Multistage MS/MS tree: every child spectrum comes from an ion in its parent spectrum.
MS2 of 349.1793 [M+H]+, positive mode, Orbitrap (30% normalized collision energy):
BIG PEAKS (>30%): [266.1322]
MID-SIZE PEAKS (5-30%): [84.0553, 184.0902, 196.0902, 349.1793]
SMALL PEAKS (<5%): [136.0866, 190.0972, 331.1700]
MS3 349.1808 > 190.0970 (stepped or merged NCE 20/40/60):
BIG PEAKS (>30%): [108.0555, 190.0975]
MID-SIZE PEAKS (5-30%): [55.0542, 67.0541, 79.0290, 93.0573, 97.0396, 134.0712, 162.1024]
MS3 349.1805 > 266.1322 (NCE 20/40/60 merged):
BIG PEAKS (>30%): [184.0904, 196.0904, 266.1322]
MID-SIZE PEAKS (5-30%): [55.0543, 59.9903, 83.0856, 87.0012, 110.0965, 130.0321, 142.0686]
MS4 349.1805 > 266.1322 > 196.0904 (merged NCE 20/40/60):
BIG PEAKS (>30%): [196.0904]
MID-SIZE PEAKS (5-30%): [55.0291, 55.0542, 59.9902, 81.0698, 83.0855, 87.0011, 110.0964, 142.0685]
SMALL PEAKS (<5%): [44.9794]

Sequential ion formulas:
C16H25N6OS+ -(C3H5N3)-> C13H20N3OS+ -(C4H6O)-> C9H14N3S+
FORMULA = C16H24N6OS
SMILES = Cn1ncnc1C1(O)CCN(c2nc(C3CCCCC3)ns2)CC1
